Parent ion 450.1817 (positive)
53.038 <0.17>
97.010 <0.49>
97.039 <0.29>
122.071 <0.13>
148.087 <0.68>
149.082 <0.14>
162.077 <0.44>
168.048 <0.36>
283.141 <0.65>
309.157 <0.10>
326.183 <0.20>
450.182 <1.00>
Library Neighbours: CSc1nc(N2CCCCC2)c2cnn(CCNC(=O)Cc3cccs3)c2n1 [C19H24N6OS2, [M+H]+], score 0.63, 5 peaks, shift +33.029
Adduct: [M+H]+
Neutral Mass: 449.1746
Formula: C21H23N9OS
Fragments: 283.141 C13H15N8+, 168.048 C8H10NOS+, 162.077 C7H8N5+, 148.087 C8H10N3+, 97.010 C5H5S+
Smiles: O=C(Cc1cccs1)NCCn1ncc2c(N3CCN(c4ncccn4)CC3)ncnc21
Instrument: Orbitrap ID-X, MSn scans merged into one pseudo-MS2
Collision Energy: merged NCE 20/40/45/60
